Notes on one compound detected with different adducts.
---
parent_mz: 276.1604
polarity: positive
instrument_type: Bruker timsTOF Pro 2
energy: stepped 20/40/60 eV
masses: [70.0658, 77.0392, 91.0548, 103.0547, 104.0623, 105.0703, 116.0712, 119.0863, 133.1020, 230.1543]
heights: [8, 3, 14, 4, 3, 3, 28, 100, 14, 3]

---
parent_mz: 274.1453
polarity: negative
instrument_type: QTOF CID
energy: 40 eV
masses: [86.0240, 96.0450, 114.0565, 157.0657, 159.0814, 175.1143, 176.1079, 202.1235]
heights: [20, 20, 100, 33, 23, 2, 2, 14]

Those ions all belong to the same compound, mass 275.1531 from 276.1604 as [M+H]+; 275.1526 from 274.1453 as [M-H]-.
Formula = C16H21NO3
Fragments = from the [M-H]- precursor, 159.0814 C11H11O-, 157.0657 C11H9O-, 114.0565 C5H8NO2-, 96.0450 C5H6NO-, 86.0240 C3H4NO2-
Smiles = Cc1ccc(CCC(=O)NC2(C(=O)O)CCC2)c(C)c1
Name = 1-[3-(2,4-dimethylphenyl)propanamido]cyclobutane-1-carboxylic acid
